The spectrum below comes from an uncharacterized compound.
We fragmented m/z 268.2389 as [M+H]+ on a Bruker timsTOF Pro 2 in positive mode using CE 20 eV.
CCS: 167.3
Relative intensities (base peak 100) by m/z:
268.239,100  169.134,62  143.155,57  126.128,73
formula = C15H29N3O
name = 3-(hex-5-en-3-yl)-1-(1-propylpiperidin-4-yl)urea
smiles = N(C(=O)NC1CCN(CCC)CC1)C(CC)CC=C
